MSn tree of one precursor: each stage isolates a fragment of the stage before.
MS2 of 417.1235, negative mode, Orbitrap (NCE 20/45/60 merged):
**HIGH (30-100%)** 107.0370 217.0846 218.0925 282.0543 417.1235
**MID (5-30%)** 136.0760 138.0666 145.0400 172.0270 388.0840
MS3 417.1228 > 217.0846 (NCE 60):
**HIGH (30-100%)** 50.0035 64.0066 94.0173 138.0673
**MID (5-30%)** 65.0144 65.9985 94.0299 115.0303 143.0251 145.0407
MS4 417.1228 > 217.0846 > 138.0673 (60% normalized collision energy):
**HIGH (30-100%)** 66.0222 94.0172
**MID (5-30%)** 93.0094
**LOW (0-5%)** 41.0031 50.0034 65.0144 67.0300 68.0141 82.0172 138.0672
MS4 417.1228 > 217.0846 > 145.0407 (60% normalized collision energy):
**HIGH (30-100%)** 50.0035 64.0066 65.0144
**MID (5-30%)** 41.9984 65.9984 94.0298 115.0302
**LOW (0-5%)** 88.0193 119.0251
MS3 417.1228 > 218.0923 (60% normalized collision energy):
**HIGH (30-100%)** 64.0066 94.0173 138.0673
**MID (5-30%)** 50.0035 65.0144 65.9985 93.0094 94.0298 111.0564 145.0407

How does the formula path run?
C19H21N4O5S- -(C8H9NO3S)-> C11H12N3O2-
Adduct	[M-H]-
Formula	C19H22N4O5S
Smiles	CCOc1ccc(NS(=O)(=O)c2cc(-c3[nH]ncc3C(=O)N(C)C)oc2C)cc1
Name	5-{4-[(4-ETHOXYPHENYL)SULFAMOYL]-5-METHYLFURAN-2-YL}-N,N-DIMETHYL-1H-PYRAZOLE-4-CARBOXAMIDE
